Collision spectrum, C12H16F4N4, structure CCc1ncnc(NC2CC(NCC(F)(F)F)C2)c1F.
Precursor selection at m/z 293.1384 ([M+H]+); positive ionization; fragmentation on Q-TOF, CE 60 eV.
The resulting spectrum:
80.050 ... 7 = C5H6N+
83.011 ... 71 = C2H2F3+
100.043 ... 21
110.021 ... 86 = C3H3F3N+
126.059 ... 4 = C6H7FN2+
127.055 ... 100
142.078 ... 40 = C6H9FN3+
152.070 ... 4 = C6H9F3N+
Ion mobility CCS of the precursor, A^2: 162.0
